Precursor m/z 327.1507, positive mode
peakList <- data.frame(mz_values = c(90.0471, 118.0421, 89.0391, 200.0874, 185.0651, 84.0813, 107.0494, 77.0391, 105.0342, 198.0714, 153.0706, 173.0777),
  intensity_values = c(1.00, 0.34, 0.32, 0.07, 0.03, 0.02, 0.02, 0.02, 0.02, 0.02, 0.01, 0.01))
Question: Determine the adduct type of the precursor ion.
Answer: [M+H]+
Question: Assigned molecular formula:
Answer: C19H19FN2O2
Question: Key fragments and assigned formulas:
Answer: 200.0874 C13H11FN+, 185.0651 C12H8FN+, 89.0391 C7H5+
Question: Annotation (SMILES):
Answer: O=C(Nc1ccc(F)cc1)c1ccc(CN2CCCCC2=O)cc1
Question: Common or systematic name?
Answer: N-(4-fluorophenyl)-4-[(2-oxopiperidin-1-yl)methyl]benzamide
Question: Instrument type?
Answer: Bruker timsTOF Pro 2
Question: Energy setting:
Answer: 60 eV
Question: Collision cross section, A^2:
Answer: 189.8
